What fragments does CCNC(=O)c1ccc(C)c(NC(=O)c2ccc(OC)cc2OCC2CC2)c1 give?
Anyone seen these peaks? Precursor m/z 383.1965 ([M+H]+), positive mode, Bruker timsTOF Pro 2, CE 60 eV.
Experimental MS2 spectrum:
77.039 6 [C6H5+]
79.055 3 [C6H7+]
91.055 9 [C7H7+]
93.058 17
95.050 23 [C6H7O+]
105.034 3 [C7H5O+]
106.066 38 [C7H8N+]
108.021 7
108.082 49 [C7H10N+]
120.081 6 [C8H10N+]
123.045 5 [C7H7O2+]
133.029 3 [C8H5O2+]
134.061 34 [C8H8NO+]
151.040 100 [C8H7O3+]
179.118 2 [C10H15N2O+]
Collision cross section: 200.0
